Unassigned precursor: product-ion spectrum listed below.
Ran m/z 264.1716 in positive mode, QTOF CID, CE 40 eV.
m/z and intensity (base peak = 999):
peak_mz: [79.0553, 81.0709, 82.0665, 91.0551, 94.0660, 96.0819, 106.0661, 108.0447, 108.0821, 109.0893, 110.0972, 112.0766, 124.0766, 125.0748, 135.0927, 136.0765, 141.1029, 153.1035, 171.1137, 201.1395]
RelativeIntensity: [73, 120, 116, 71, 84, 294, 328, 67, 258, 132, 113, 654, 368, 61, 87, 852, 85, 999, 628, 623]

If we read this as [M+H]+, the neutral should be 264.1716 - 1.0073 = 263.1643 Da.
Formula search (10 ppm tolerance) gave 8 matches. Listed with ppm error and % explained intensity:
C11H22FN3O3 -0.7 ppm, 50%
C7H21N9S +1.0 ppm, 33%
C14H21N3O2 +3.6 ppm, 99%
C11H25N3O2S -9.2 ppm, 37%
C7H18FN9O +9.5 ppm, 81%
The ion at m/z 201.1395 discriminates the candidates: C14H21N3O2 gives C13H17N2+, while C7H18FN9O offers no subformula.
Final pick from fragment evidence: C14H21N3O2, at +3.6 ppm, RDBE 6.
Key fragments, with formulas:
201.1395 C13H17N2+, loss of CH5NO2
171.1137 C8H15N2O2+, loss of C6H7N
153.1035 C8H13N2O+, loss of C6H9NO
136.0765 C8H10NO+, loss of C6H12N2O
112.0766 C6H10NO+, loss of C8H12N2O
The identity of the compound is NC(=O)CC1(O)CCCN(CCc2ccncc2)C1, formula C14H21N3O2.
